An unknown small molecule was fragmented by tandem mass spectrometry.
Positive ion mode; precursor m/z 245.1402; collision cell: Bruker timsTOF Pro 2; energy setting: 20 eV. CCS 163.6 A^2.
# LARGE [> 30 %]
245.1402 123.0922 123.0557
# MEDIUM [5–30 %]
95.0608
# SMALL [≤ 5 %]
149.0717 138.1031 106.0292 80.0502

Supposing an [M+H]+ ion, M works out to 245.1402 - 1.0073 = 244.1329 Da.
Filtering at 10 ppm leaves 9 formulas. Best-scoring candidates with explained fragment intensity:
C5H18ClFN8 +0.9 ppm, 96%
C13H16N4O +2.1 ppm, 100%
C10H17FN4O2 -2.6 ppm, 96%
C11H21N2O2P -4.7 ppm, 95%
Final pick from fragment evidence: C13H16N4O, at +2.1 ppm, RDBE 8.
So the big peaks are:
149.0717 C8H9N2O+, loss of C5H8N2
123.0922 C7H11N2+, loss of C6H6N2O
123.0557 C6H7N2O+, loss of C7H10N2
106.0292 C6H4NO+, loss of C7H13N3
95.0608 C5H7N2+, loss of C8H10N2O
Fragment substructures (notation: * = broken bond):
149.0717 *C(C)NC(=O)c1cccnc1
123.0922 *C(C)c1cnn(CC)c1
123.0557 *NC(=O)c1cccnc1
106.0292 *C(=O)c1cccnc1
The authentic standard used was N-[1-(1-ethyl-1H-pyrazol-4-yl)ethyl]pyridine-3-carboxamide, C13H16N4O, SMILES CCn1cc(C(C)NC(=O)c2cccnc2)cn1.
